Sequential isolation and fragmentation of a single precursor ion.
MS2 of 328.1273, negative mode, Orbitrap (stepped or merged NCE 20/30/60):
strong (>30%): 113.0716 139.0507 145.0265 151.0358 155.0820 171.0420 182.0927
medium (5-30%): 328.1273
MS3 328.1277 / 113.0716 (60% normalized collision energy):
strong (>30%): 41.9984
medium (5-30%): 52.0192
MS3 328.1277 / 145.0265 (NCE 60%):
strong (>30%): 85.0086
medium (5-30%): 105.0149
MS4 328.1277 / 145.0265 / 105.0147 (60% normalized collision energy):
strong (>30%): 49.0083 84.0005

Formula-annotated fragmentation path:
C15H17F3N3O2-, minus C10H8F3NO gives C5H9N2O-
C15H17F3N3O2-, minus C8H13N3O2 gives C7H4F3-, minus F2H2 gives C7H2F-
- What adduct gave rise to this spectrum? [M-H]-
- Formula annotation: C15H18F3N3O2
- SMILES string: c1c(F)c(F)cc(CC(N)CC(=O)NCC(=O)NC2CC2)c1F
